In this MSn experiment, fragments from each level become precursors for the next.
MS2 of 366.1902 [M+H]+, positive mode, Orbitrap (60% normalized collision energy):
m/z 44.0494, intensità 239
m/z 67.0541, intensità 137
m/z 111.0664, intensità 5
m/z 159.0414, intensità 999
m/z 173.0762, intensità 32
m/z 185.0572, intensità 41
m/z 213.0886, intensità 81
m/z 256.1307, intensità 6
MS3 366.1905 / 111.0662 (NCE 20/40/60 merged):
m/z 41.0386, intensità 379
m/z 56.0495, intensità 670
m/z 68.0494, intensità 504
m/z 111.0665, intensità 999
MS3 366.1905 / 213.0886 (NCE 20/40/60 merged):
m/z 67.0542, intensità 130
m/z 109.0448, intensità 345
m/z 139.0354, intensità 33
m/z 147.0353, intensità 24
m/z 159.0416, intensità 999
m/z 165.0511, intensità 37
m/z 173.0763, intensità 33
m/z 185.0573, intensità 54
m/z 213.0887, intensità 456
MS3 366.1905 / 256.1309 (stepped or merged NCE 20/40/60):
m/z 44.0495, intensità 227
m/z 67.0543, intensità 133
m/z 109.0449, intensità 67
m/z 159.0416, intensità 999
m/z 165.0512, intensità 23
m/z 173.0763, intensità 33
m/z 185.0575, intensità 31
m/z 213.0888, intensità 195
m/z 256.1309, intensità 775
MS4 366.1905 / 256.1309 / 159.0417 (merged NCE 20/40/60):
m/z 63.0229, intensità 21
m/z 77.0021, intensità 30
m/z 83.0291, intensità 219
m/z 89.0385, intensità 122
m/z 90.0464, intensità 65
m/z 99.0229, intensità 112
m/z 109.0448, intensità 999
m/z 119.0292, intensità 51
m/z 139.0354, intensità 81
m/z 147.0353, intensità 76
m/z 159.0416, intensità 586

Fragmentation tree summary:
C18H23F3N5+, minus C14H16F3N gives C4H7N4+
C18H23F3N5+, minus C6H11N5 gives C12H12F3+
C18H23F3N5+, minus C4H6N4 gives C14H17F3N+, minus C6H11N gives C8H6F3+
1. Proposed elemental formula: C18H22F3N5
2. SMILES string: CC(NC1CCCC1c1cccc(C(F)(F)F)c1)c1nnnn1C1CC1
